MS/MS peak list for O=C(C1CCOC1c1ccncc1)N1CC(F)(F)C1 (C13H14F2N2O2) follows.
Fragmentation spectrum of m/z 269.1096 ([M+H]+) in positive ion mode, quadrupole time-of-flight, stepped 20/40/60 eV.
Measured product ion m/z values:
mz,intensity,formula
79.044,3,
80.051,9,
92.051,3,
93.059,5,
108.045,3,
120.046,4,
120.082,4,
133.053,2,
146.061,3,C6H9FNO2+
148.041,20,C8H6NO2+
148.077,44,
269.111,100,C13H15F2N2O2+
Collision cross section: 161.2
